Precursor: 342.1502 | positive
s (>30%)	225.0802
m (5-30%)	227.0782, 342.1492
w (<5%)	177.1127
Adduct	[M+Na]+
Formula	C18H25NO2S
Fragments	227.0782 C14H13NS+; 225.0802 C9H16NNaO2S+; 177.1127 C9H16NNaO+
Smiles	CC(C(=O)NC1CCCCC1)S(=O)CC=Cc1ccccc1
Instrument	Bruker timsTOF Pro 2
Collision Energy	20 eV
Ccs	184.3
